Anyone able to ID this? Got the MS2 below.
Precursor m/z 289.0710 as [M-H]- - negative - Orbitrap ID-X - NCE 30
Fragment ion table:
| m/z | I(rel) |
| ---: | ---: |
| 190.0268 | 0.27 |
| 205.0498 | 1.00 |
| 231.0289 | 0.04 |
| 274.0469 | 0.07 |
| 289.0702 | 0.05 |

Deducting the [M-H]- adduct from the precursor gives 289.0710 + 1.0073 = 290.0783 Da.
Within 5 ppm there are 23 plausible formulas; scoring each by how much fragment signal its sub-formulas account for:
C10H15ClN4O4 +0.3 ppm, 100%
C9H15N4O5P +0.9 ppm, 100%
C13H16F2O3S -1.9 ppm, 100%
C15H14O6 -2.6 ppm, 100%
Equal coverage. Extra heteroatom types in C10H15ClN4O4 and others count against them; C15H14O6 stands (-2.6 ppm, RDBE 9).
Key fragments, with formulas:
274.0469 C14H10O6-, loss of a methyl radical (CH3)
231.0289 C12H7O5-, loss of C3H6O
205.0498 C11H9O4-, loss of C4H4O2
190.0268 C10H6O4-, loss of C5H7O2
Annotated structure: O8-Demethylfonsecin B (C15H14O6), COc1cc(O)cc2cc3c(c(O)c12)C(=O)CC(C)(O)O3
npclassifier: Polyketides / Naphthalenes
